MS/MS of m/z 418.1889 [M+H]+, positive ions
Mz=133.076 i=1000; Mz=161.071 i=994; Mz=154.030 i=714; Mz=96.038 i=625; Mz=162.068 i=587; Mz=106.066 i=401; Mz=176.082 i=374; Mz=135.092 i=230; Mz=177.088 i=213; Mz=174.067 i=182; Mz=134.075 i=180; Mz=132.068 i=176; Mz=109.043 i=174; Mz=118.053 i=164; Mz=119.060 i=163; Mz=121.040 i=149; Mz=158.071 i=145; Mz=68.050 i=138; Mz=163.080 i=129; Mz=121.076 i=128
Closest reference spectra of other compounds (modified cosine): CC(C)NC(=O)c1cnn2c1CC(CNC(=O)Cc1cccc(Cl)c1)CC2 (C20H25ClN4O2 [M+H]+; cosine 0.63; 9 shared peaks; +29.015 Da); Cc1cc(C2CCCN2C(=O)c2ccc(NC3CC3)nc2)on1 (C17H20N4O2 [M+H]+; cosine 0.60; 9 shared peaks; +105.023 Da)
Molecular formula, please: C20H24FN5O4
Degrees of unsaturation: 11
Compound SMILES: O=C(c1c[nH]nc1C1CCCN(Cc2c(F)cccc2[N+](=O)[O-])C1)N1CCOCC1
Instrument: Bruker timsTOF Pro 2
Collision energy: 60 eV
CCS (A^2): 194.2
